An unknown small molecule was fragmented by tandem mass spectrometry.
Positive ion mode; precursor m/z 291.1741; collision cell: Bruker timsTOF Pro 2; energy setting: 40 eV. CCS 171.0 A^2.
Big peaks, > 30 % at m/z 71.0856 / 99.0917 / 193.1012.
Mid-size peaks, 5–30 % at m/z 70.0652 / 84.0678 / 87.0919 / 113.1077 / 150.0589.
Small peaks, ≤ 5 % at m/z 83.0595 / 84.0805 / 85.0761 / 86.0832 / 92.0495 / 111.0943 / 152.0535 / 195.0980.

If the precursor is [M+H]+, then M = 291.1741 - 1.0073 = 290.1668 Da.
A 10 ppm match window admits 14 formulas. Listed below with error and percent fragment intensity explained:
C11H20F2N6O +0.5 ppm, 98%
C13H26N2O3S +1.4 ppm, 98%
C14H19FN6 +4.5 ppm, 98%
Coverage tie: C13H26N2O3S and C14H19FN6. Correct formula C13H26N2O3S, mass error +1.4 ppm, RDBE 2.
Diagnostic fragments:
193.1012 C7H17N2O2S+, loss of C6H10O
150.0589 C5H12NO2S+, loss of C8H15NO
113.1077 C6H13N2+, loss of C7H14O3S
99.0917 C5H11N2+, loss of C8H16O3S
71.0856 C5H11+, loss of C8H16N2O3S
Q: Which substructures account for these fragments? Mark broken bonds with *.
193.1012 *N1CCN(CCS(C)(=O)=O)CC1
113.1077 *CCN1CCN(*)CC1
99.0917 *CN1CCN(*)CC1
71.0856 *C(C)(C)CC
The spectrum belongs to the C13H26N2O3S compound CCC(C)(C)C(=O)N1CCN(CCS(C)(=O)=O)CC1.
